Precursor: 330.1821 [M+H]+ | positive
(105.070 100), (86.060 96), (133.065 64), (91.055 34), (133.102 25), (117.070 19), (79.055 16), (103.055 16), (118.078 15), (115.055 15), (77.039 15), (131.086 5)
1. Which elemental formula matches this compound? C18H23N3O3
2. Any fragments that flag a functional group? 91.055 = benzyl/tropylium, 77.039 = phenyl
3. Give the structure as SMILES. CC(C)c1ccc(CCC(=O)N2CCOCC2c2ncon2)cc1
4. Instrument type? Bruker timsTOF Pro 2
5. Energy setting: 60 eV
6. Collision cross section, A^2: 180.5
